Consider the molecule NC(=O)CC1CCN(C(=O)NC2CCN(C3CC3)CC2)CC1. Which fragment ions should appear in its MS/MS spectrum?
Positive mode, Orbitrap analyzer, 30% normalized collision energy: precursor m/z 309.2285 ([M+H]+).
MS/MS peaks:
**MINOR [≤ 5 %]** 191.129 / 194.092 / 136.087 / 179.130 / 131.060
**MODERATE [5–30 %]** 126.091 / 309.230 / 124.112
**MAJOR [> 30 %]** 167.118 / 143.118
